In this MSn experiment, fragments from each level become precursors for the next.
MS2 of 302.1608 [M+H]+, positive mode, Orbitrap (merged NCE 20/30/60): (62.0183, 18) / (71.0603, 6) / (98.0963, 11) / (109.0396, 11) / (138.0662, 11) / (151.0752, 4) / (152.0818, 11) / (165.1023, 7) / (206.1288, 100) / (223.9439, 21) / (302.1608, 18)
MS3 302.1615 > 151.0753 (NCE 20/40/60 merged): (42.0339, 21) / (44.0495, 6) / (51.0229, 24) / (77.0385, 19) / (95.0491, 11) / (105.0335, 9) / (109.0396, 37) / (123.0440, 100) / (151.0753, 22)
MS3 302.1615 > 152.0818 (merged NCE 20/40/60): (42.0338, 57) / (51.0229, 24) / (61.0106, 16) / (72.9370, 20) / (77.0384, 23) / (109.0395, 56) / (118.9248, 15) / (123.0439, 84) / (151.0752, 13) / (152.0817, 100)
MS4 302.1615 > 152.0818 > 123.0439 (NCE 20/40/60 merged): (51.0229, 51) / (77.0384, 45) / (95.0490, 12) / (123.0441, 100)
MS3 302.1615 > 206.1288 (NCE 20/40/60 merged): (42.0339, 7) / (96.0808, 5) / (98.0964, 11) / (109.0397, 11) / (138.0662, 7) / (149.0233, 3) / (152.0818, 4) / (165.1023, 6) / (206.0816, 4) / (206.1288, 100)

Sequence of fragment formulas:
C15H20N5O2+ -(C8H10N2O)-> C7H10N3O+
C15H20N5O2+ -(C4H4N2O)-> C11H16N3O+
Formula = C15H19N5O2
Smiles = Cn1cnc(N2CCC(COc3cnccn3)CC2)cc1=O
